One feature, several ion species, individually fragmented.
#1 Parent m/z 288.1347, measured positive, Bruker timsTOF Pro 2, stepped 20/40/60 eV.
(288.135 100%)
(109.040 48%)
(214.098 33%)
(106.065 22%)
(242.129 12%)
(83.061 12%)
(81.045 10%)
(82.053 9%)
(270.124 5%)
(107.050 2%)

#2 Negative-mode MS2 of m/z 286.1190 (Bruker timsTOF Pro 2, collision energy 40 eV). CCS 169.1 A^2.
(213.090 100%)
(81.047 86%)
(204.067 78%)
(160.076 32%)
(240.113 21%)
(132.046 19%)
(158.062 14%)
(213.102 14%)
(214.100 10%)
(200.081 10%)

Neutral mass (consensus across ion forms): 287.1274 from 288.1347 as [M+H]+, 287.1263 from 286.1190 as [M-H]-
What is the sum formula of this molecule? C15H17N3O3. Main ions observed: from the [M+H]+ precursor, 242.129 C14H16N3O+, 214.098 C12H12N3O+, 109.040 C5H5N2O+, 106.065 C7H8N+, 83.061 C4H7N2+. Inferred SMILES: c1cc(CC(C)C(=O)O)ccc1NC(=O)c1cncn1C. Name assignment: 2-methyl-3-[4-(1-methyl-1H-imidazole-5-amido)phenyl]propanoic acid.
